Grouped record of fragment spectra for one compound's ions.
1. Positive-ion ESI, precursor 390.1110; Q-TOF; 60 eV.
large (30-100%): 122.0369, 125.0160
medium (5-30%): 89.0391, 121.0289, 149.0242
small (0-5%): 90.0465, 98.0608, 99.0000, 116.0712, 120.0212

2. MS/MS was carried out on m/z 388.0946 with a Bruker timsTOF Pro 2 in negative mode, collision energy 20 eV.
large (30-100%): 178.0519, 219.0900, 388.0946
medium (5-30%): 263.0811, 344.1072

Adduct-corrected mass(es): 389.1037 from 390.1110 as [M+H]+; 389.1019 from 388.0946 as [M-H]-.
Q: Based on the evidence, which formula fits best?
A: C20H20ClNO5
Q: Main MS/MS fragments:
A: from the [M-H]- precursor, 344.1072 C19H19ClNO3-, 219.0900 C12H13NO3-, 178.0519 C9H8NO3-
Q: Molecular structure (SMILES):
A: COc1cc(C(=O)N2CCC(C(=O)O)C2)ccc1OCc1ccc(Cl)cc1
